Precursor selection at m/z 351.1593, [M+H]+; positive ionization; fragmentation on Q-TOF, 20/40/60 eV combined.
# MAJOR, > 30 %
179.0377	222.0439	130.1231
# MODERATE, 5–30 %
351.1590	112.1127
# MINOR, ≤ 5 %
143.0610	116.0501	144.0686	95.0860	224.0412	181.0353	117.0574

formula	C17H23ClN4O2
smiles	Cn1c(CNC(=O)N2CCCC(C)(CO)C2)nc2cccc(Cl)c21
name	N-[(7-chloro-1-methyl-1H-1,3-benzodiazol-2-yl)methyl]-3-(hydroxymethyl)-3-methylpiperidine-1-carboxamide
